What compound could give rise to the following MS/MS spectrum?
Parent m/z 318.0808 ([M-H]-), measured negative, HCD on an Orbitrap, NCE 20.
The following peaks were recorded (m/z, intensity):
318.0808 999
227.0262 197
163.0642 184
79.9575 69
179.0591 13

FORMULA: C16H17NO4S
SMILES: O=S(=O)(Cc1ccccc1)Nc1cccc(C(=O)OCC)c1
